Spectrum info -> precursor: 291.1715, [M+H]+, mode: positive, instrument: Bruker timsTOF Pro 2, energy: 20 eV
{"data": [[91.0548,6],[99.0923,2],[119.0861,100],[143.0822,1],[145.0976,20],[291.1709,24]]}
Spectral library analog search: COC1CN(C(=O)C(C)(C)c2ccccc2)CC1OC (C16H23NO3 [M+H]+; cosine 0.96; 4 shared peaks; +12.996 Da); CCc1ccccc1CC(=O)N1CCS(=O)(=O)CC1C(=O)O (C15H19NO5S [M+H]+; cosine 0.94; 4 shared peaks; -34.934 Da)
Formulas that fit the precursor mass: C9H22N8OS (+1.7 ppm), C16H22N2O3 (+4.1 ppm), C14H19FN6 (-4.5 ppm), C11H20F2N6O (-8.4 ppm); 16 CHNOPSFCl formulas within 10 ppm
Empirical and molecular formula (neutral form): C16H22N2O3
Main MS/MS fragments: 145.0976 C6H13N2O2+; 119.0861 C9H11+
Calculate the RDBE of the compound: 7
Annotation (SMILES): CC(C)(C(=O)N1CCN(CC(=O)O)CC1)c1ccccc1
